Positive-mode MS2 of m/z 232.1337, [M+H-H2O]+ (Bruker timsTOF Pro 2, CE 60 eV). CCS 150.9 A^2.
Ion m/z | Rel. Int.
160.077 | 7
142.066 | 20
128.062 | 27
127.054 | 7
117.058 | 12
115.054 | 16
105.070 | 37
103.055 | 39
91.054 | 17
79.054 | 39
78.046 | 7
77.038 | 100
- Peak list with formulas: 103.055 C8H7+, 79.054 C6H7+, 77.038 C6H5+
- Any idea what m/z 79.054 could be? C6H7+
- Identify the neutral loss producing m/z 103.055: C6H11NO2
- State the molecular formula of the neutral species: C14H19NO3
- Sum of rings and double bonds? 6
- Canonical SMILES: O1CCCCC1C(=O)NCc1cccc(CO)c1
